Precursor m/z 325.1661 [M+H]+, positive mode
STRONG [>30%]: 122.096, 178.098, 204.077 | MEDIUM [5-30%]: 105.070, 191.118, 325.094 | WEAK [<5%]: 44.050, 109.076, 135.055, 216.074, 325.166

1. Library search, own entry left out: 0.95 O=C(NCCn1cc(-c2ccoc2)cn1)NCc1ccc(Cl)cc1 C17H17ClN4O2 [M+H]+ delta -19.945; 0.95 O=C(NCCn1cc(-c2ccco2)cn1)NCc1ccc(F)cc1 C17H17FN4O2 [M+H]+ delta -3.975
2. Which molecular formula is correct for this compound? C18H20N4O2
3. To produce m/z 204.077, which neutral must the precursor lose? C8H11N
4. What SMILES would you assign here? O=C(NCCc1ccccc1)NCCn1cc(-c2ccco2)cn1
5. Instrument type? Orbitrap ID-X
6. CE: NCE 20%
